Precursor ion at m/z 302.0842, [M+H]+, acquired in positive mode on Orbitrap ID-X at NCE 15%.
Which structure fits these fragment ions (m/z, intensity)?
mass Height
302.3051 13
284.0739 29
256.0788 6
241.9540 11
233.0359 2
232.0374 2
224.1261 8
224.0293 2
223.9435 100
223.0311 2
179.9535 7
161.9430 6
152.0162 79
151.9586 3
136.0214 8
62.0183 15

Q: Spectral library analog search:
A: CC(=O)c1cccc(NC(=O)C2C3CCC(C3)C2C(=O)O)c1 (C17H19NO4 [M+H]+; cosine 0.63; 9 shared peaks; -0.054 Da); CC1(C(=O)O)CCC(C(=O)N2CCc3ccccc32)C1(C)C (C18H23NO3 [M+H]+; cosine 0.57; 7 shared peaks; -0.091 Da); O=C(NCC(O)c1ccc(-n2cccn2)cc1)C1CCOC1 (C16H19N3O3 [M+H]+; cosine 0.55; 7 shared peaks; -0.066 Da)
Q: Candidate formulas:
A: C14H17F2NS2 (-0.4 ppm), C16H15NO3S (-1.1 ppm), C17H8FN5 (+1.8 ppm); 24 CHNOPSFCl formulas within 5 ppm
Q: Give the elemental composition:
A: C16H15NO3S
